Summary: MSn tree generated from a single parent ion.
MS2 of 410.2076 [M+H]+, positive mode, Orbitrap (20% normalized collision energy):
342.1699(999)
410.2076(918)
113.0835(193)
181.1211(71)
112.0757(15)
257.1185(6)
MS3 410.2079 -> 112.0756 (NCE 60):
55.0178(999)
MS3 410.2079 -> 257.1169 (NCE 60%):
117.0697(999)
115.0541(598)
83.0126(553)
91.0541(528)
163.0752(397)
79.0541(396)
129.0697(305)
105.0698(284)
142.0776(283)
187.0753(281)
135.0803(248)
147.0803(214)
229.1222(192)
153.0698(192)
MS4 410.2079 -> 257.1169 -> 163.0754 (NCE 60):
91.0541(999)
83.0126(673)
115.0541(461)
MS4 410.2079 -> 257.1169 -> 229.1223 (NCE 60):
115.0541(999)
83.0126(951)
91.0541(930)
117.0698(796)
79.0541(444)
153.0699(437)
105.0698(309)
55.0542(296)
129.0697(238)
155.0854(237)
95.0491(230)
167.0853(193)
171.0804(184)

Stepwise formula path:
C23H28N3O4+ -(C17H18N2O3)-> C6H10NO+
C23H28N3O4+ -(C7H11N3O)-> C16H17O3+ -(CO)-> C15H17O2+
{"formula": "C23H27N3O4", "smiles": "Cc1c(OC(C)C(=O)NCCCn2ccnc2)ccc2c3c(c(=O)oc12)CCCC3"}
